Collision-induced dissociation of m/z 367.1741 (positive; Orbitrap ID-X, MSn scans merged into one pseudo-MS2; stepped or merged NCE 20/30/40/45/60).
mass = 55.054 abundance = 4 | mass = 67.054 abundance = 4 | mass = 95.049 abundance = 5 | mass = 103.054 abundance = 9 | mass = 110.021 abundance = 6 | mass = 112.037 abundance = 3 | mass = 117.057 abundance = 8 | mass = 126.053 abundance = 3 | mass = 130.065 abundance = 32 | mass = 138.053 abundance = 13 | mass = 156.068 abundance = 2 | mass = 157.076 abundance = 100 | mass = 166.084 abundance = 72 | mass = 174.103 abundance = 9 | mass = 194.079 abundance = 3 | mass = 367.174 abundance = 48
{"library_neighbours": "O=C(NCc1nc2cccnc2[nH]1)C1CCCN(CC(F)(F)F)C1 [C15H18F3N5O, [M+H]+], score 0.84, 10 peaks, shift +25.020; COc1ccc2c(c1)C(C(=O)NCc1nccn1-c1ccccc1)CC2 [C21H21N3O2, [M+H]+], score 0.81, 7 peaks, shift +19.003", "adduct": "[M+H]+", "neutral_mass": "366.1667", "candidate_formulas": "C18H21F3N4O (+0.2 ppm), C20H27FO3S (+0.9 ppm), C12H23FN6O6 (+1.4 ppm), C21H20F2N4 (+3.3 ppm), C17H26ClF3N2O (-4.8 ppm); 34 CHNOPSFCl formulas within 5 ppm", "formula": "C18H21F3N4O", "smiles": "O=C(NCc1ccccc1-n1cccn1)C1CCCN(CC(F)(F)F)C1"}
